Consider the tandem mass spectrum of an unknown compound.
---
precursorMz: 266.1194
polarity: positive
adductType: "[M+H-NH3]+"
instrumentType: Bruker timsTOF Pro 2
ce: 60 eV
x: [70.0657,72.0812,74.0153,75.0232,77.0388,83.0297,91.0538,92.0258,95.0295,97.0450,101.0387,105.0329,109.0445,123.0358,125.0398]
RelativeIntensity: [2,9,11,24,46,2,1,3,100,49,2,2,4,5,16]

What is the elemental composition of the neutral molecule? C14H19FN2O3. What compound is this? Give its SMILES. CC(C)(CNC(=O)CCOc1ccccc1F)C(N)=O.
